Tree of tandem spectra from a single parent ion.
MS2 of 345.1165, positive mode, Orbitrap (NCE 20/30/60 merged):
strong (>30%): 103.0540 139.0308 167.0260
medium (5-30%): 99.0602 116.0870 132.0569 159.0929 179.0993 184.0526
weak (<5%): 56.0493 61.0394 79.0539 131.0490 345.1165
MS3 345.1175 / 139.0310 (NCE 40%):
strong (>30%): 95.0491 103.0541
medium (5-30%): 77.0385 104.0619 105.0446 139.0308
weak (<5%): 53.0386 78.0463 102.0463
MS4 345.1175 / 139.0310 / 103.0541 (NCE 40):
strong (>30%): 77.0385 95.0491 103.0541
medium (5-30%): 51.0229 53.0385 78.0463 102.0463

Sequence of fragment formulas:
C16H20ClF2N2O2+, minus C8H12F2N2O2 gives C8H8Cl+, minus ClH gives C8H7+
Precursor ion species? [M+H]+. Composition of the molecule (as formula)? C16H19ClF2N2O2. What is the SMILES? O=C(NC1CCC(F)(F)CC1)NC1CCOc2c(Cl)cccc21.
